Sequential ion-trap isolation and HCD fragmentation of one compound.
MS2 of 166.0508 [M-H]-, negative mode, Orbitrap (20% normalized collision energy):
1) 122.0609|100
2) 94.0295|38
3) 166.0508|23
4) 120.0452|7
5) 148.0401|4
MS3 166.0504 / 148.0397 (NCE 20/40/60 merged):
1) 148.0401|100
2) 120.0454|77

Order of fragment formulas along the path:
C8H8NO3-, minus H2O gives C8H6NO2-
Provide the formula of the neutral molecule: C8H9NO3. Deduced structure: c1(CCC(=O)O)ccc(=O)[nH]c1.
